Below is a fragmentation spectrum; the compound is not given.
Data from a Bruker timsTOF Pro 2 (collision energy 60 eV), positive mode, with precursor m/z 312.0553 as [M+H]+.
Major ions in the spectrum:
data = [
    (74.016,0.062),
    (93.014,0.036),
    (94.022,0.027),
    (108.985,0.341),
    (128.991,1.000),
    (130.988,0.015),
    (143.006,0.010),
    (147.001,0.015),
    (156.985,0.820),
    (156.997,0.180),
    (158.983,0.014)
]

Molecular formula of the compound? C13H11ClFN3O3
Write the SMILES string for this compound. O=C(c1c(F)cccc1Cl)N1CCOC(c2ncon2)C1
